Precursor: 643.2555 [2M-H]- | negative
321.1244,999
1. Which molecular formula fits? C19H18N2O3
2. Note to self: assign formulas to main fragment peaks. 321.1244 C19H17N2O3-
3. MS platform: Bruker timsTOF Pro 2
4. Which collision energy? 20 eV
5. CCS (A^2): 244.2
